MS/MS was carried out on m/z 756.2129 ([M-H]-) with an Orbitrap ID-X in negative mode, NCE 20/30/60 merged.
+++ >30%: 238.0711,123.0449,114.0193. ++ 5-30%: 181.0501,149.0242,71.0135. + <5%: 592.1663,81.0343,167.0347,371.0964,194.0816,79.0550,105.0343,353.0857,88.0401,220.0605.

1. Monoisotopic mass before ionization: 757.2218
2. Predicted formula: C36H39NO17
3. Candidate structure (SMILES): COc1cc(C)c(C(=O)Oc2cc(C)c(C(=O)Oc3cc(C)c(C(=O)NC(C)C(=O)O)c(O)c3)c(OC3OC(CO)C(O)C(O)C3OC(C)=O)c2)c(O)c1
4. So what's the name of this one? Amidepsine I
